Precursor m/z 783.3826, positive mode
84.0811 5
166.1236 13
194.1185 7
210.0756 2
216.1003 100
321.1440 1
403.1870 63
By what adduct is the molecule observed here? [2M+Na]+
Which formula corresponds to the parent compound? C20H24N6O2
Annotated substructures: amide, piperidine, pyrazole, pyrimidine
Proposed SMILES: C1(c2nc(-c3cnn4c(C)cc(C)nc34)no2)CCCCN1C(=O)C1CC1C
MS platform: Bruker timsTOF Pro 2
Which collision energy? 60 eV
CCS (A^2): 262.5
